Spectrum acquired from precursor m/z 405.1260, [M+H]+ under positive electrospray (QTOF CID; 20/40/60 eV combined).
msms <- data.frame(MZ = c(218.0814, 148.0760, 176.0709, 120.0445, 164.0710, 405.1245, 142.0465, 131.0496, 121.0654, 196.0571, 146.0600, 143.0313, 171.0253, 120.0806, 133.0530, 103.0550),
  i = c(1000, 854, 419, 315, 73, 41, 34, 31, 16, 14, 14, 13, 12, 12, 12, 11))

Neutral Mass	404.1184
Precursor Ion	C20H19F2N2O5+
Fragments	218.0814 C12H12NO3+; 176.0709 C10H10NO2+; 164.0710 C9H10NO2+; 148.0760 C9H10NO+; 120.0445 C7H6NO+
Formula	C20H18F2N2O5
Rdbe	12
Groups	carboxylic acid, amide, lactam, benzene ring, aryl fluoride
Smiles	CC1Oc2ccccc2N(CCC(=O)NC(C(=O)O)c2ccc(F)cc2F)C1=O
